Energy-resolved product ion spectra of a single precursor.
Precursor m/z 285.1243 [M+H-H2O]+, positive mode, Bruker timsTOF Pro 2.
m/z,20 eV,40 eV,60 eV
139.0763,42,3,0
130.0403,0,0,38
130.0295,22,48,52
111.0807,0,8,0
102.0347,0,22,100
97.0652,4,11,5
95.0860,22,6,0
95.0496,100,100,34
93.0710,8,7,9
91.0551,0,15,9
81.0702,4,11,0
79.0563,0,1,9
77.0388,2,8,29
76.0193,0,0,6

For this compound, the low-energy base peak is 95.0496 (C6H7O+) and the high-energy base peak is 102.0347 (C7H4N+).
Assigned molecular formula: C16H18N2O4
What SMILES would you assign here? N#Cc1ccc(C(=O)NCC(C(=O)O)C2CCOCC2)cc1
Identified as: 3-[(4-cyanophenyl)formamido]-2-(oxan-4-yl)propanoic acid
